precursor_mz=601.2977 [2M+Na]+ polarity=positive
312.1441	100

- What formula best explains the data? C14H19N5O2
- Formula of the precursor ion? C28H38N10NaO4+
- Which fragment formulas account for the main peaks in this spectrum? 312.1441 C14H19N5NaO2+
- Instrument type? Bruker timsTOF Pro 2
- Which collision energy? 20 eV
- Collision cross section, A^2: 245.8
